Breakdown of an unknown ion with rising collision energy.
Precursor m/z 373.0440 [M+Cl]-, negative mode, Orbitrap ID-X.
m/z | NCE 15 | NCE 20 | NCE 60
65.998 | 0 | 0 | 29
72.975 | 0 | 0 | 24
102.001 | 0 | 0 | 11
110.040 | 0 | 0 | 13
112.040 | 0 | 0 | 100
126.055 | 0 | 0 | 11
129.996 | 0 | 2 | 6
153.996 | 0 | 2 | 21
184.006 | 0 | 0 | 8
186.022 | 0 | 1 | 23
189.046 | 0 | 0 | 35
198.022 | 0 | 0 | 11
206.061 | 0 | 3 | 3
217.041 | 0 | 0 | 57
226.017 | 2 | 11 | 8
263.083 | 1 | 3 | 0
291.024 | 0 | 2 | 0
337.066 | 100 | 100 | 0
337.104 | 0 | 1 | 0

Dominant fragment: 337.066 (C15H14FN2O4S-) at low energy, 112.040 (C5H6NO2-) at high energy.
- Exercise: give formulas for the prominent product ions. 337.066 C15H14FN2O4S-; 226.017 C9H8NO4S-; 112.040 C5H6NO2-; 110.040 C6H5FN-; 72.975 C2HOS-; 65.998 C3NO-
- MolecularFormula: C15H15FN2O4S
- Connectivity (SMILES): O=C(CN1C(=O)CSC1=CC(=O)OCC)Nc1cccc(F)c1
